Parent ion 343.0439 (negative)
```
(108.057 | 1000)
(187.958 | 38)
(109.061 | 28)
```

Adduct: [M-H]-
Candidate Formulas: C11H8ClF3N8 (-0.2 ppm), C13H14ClFN4O2S (+0.5 ppm), C15H13N4O2PS (+4.3 ppm), C15H15Cl2FN2O2 (+5.0 ppm), C16H12F4O2S (+5.1 ppm); 127 CHNOPSFCl formulas within 10 ppm
Formula: C13H14ClFN4O2S
Fragments: 187.958 C6H3ClNO2S-; 108.057 C5H6N3-
Smiles: O=S(=O)(NCCn1cnnc1C1CC1)c1c(F)cccc1Cl
Instrument: Bruker timsTOF Pro 2
Collision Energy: 40 eV
Ccs: 173.5
